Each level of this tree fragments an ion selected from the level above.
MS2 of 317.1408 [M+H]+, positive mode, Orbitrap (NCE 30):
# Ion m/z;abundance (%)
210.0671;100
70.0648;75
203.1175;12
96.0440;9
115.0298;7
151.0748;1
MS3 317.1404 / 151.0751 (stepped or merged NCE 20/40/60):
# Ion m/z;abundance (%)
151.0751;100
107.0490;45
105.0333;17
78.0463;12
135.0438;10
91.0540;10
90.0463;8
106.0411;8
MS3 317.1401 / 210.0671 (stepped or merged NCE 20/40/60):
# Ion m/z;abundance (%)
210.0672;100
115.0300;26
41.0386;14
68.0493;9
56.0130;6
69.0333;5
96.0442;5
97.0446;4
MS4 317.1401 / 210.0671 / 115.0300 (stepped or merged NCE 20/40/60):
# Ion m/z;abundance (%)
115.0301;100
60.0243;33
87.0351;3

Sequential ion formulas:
C16H18FN4O2+, minus C7H9N gives C9H9FN3O2+, minus C5H5NO gives C4H4FN2O+
1. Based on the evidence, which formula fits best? C16H17FN4O2
2. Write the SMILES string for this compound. Cc1ccc(NC(=O)N2CCC(Oc3ncc(F)cn3)C2)cc1
